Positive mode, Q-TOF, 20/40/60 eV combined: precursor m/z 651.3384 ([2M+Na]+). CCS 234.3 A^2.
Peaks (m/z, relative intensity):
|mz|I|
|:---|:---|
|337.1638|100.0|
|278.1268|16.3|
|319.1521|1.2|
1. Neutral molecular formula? C17H22N4O2
2. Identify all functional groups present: amide; alcohol; tertiary amine; benzene ring; piperidine; pyrazole
3. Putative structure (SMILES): C(c1ccn(-c2ccccc2)n1)N1CCCC(O)(CC(N)=O)C1
